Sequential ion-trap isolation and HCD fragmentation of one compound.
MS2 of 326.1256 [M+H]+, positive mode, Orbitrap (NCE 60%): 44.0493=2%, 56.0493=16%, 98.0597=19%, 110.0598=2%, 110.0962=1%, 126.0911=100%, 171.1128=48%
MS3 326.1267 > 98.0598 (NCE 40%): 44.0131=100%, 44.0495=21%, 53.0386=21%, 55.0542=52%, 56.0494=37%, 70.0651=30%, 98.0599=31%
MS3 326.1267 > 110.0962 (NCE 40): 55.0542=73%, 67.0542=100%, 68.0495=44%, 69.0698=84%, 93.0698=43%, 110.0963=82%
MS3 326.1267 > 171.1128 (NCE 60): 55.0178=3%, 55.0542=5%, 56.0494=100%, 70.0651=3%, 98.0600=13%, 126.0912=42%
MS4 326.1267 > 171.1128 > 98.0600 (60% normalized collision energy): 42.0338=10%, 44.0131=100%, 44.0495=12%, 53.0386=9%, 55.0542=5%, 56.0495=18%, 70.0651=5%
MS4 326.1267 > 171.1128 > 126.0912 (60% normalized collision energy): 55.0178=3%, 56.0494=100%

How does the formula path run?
C15H21ClN3O3+ -(C10H13ClN2O2)-> C5H8NO+
C15H21ClN3O3+ -(C8H9ClN2O3)-> C7H12N+
C15H21ClN3O3+ -(C7H6ClNO)-> C8H15N2O2+ -(C3H7NO)-> C5H8NO+
C15H21ClN3O3+ -(C7H6ClNO)-> C8H15N2O2+ -(CH3NO)-> C7H12NO+
Which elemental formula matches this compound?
C15H20ClN3O3
Give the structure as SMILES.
C1(O)(C(N)=O)CCN(C(C)C(=O)Nc2ccccc2Cl)CC1
